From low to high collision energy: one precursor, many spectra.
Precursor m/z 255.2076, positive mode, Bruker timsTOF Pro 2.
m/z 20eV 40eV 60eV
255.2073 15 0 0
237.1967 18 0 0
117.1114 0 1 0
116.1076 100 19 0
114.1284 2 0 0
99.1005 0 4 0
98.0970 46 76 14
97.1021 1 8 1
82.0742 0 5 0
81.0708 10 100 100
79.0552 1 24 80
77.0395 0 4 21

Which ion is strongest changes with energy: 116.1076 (C6H14NO+) at the low end, 81.0708 (C6H9+) at the high end.
How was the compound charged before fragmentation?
[M+H]+
What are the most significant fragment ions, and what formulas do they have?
237.1967 C14H25N2O+, 116.1076 C6H14NO+, 98.0970 C6H12N+, 81.0708 C6H9+, 79.0552 C6H7+, 77.0395 C6H5+
Neutral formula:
C14H26N2O2
Exam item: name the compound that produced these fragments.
3-[(2-hydroxycyclopentyl)methyl]-1-(4-methylcyclohexyl)urea
Annotated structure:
CC1CCC(NC(=O)NCC2CCCC2O)CC1
